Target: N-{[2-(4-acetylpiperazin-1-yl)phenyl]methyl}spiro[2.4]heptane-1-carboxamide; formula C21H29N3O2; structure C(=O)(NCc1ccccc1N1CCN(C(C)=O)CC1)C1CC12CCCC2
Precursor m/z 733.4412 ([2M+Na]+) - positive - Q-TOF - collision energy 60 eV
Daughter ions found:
TALL (30-100%): 378.2162
MEDIUM (5-30%): 283.1813
SHORT (0-5%): 189.1030	144.0815
CCS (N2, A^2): 272.5
